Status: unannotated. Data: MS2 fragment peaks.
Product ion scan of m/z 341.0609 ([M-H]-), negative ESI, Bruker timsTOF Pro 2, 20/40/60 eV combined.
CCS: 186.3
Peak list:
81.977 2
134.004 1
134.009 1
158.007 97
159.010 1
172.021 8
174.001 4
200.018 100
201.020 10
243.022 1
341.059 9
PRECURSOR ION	C17H13N2O4S-
FORMULA	C17H14N2O4S
GROUPS	lactone; amide; benzene ring; furan; thiazole
SMILES	O=C(NCC1CCOC1=O)c1ccc(-c2nc3ccccc3s2)o1
NAME	5-(1,3-benzothiazol-2-yl)-N-[(2-oxooxolan-3-yl)methyl]furan-2-carboxamide
